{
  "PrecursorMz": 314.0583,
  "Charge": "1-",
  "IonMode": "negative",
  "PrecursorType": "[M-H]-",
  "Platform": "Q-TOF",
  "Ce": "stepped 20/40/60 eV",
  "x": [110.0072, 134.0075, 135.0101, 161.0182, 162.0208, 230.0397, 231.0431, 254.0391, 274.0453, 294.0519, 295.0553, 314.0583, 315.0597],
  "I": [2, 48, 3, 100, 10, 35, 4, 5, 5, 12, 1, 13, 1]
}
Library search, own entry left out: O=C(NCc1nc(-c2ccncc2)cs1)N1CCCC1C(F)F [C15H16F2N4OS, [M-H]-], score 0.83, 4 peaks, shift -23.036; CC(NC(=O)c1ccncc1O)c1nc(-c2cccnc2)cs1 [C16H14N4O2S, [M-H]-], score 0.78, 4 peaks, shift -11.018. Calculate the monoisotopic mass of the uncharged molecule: 315.0653. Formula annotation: C13H12F3N3OS. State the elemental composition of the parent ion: C13H11F3N3OS-. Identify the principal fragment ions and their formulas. 294.0519 C13H10F2N3OS-, 274.0453 C13H9FN3OS-, 254.0391 C13H8N3OS-, 230.0397 C11H8N3OS-, 161.0182 C8H5N2S-. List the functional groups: amide, pyridine, thiazole, trifluoromethyl. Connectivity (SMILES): CC(NC(=O)CC(F)(F)F)c1nc(-c2ccncc2)cs1.
